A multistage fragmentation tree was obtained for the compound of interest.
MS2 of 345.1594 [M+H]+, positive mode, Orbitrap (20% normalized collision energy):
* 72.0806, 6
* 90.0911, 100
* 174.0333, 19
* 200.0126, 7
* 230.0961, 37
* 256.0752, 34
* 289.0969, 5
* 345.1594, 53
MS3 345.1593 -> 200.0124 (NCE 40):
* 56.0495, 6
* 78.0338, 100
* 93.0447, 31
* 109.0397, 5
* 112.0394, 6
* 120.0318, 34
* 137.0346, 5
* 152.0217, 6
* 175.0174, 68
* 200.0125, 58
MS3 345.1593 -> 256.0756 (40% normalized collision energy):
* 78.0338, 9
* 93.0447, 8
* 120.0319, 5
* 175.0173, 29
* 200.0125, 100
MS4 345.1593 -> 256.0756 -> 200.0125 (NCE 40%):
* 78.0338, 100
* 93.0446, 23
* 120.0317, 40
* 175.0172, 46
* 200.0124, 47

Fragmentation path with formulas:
C14H25N4O4S+ -(C8H19NO)-> C6H6N3O3S+
C14H25N4O4S+ -(C4H11NO)-> C10H14N3O3S+ -(C4H8)-> C6H6N3O3S+
- From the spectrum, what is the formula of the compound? C14H24N4O4S
- Enter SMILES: CCC(CO)NC(=O)Nc1ccc(S(=O)(=O)NC(C)(C)C)cn1
